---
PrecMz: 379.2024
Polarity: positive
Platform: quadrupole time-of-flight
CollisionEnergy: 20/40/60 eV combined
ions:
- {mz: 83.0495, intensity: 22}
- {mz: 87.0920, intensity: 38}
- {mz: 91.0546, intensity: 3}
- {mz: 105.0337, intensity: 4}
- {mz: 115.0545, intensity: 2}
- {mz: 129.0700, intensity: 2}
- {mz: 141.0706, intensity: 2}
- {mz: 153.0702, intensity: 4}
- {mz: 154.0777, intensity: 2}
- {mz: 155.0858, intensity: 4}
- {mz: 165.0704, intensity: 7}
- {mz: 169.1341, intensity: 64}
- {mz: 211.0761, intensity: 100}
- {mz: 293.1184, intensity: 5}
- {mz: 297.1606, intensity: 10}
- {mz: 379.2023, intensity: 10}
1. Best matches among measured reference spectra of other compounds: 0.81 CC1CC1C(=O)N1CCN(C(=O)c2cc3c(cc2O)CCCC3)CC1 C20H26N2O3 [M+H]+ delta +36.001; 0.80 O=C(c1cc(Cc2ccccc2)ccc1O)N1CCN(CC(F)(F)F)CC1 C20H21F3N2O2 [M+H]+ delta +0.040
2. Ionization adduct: [M+H]+
3. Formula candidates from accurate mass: C23H26N2O3 (+2.1 ppm), C13H24F2N8O3 (+3.1 ppm), C13H24F6N6 (-4.1 ppm), C14H31N6O2PS (-4.1 ppm); 62 CHNOPSFCl formulas within 10 ppm
4. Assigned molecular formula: C23H26N2O3
5. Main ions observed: 297.1606 C18H21N2O2+; 211.0761 C14H11O2+; 169.1341 C9H17N2O+; 87.0920 C4H11N2+; 83.0495 C5H7O+
6. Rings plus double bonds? 12
7. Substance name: 4-benzyl-2-[4-(2-methylcyclopropanecarbonyl)piperazine-1-carbonyl]phenol
8. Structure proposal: CC1CC1C(=O)N1CCN(C(=O)c2cc(Cc3ccccc3)ccc2O)CC1
